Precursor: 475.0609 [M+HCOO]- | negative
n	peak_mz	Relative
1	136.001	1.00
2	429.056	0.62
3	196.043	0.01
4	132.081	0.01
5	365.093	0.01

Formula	C18H17F3N2O3S2
Neutral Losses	CH2O2 (formic acid from the adduct) to 429.056
Smiles	Cc1sc(-c2cc(C(F)(F)F)on2)cc1S(=O)(=O)NCC(C)c1ccccc1
Name	2-methyl-N-(2-phenylpropyl)-5-[5-(trifluoromethyl)-1,2-oxazol-3-yl]thiophene-3-sulfonamide
Instrument	Orbitrap ID-X
Collision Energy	20% (normalized)
